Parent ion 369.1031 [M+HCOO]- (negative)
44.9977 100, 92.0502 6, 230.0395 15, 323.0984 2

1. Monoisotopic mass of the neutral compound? 324.1045
2. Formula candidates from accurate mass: C13H19ClF2N2O3 (-1.0 ppm), C17H16N4OS (+1.3 ppm), C12H11F3N8 (-3.0 ppm); 30 CHNOPSFCl formulas within 5 ppm
3. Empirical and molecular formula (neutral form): C17H16N4OS
4. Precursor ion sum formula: C18H17N4O3S-
5. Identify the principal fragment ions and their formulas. 230.0395 C11H8N3OS-; 92.0502 C6H6N-
6. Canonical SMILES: O=C(NCCc1csc(-c2ccccn2)n1)Nc1ccccc1
7. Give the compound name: N-phenyl-N'-{2-[2-(2-pyridinyl)-1,3-thiazol-4-yl]ethyl}urea
8. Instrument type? Orbitrap ID-X
9. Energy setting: NCE 20%
